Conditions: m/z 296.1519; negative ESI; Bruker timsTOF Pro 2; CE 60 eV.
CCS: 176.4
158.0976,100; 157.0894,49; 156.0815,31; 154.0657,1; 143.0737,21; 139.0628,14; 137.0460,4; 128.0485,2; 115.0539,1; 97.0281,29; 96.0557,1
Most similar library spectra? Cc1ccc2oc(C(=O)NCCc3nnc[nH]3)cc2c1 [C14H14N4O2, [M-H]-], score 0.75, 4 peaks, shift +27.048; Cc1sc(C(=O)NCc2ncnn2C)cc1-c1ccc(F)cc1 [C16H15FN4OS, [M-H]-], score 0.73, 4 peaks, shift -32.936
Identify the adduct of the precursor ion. [M-H]-
Provide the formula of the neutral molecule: C16H19N5O
Elucidated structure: Cc1ccc2[nH]c(CN3CCn4c(n[nH]c4=O)C3)cc2c1C
Putative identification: 7-[(4,5-dimethyl-1H-indol-2-yl)methyl]-2H,3H,5H,6H,7H,8H-[1,2,4]triazolo[4,3-a]pyrazin-3-one
